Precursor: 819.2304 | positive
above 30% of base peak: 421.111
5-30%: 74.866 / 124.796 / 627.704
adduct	[2M+Na]+
formula	C15H22N6O3S2
instrument	Bruker timsTOF Pro 2
collision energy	20 eV
ccs	277.3
